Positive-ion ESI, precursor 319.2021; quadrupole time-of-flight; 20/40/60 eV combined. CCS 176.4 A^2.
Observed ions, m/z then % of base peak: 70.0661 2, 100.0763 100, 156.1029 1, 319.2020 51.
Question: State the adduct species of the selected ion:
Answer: [M+H]+
Question: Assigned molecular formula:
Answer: C18H26N2O3
Question: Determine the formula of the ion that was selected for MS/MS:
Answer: C18H27N2O3+
Question: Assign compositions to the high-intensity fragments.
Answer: 100.0763 C5H10NO+
Question: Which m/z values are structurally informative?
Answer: 100.0763 = methylene-morpholinium
Question: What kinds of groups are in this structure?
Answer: amide, methoxy, tertiary amine, benzene ring, morpholine
Question: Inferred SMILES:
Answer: COc1cccc(C2(NC(=O)C(C)CN3CCOCC3)CC2)c1
